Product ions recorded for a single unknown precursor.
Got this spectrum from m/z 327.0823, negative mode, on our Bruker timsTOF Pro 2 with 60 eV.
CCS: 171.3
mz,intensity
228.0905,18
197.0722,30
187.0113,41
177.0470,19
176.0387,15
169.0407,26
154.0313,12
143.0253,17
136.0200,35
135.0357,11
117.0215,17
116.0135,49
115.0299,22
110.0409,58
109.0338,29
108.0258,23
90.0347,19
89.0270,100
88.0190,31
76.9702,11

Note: [M-H]- assumed; M = 327.0823 + 1.0073 = 328.0896 Da.
Of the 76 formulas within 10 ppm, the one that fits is C14H17FN2O4S (+0.8 ppm, RDBE 7).
Observed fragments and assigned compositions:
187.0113 C7H6FNO2S-, loss of C7H10NO2
136.0200 C7H3FNO-, loss of C7H13NO3S
116.0135 C7H2NO-, loss of C7H14FNO3S
110.0409 C6H5FN-, loss of C8H11NO4S
89.0270 C6H3N-, loss of C8H13FNO4S
These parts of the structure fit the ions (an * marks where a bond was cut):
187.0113 *c1ccc(F)c(NS(C)(=O)=O)c1
136.0200 *Nc1cc(C(*)=O)ccc1F
110.0409 *Nc1cc(*)ccc1F
Match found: C14H17FN2O4S / CS(=O)(=O)Nc1cc(C(=O)N2CCOCC23CC3)ccc1F
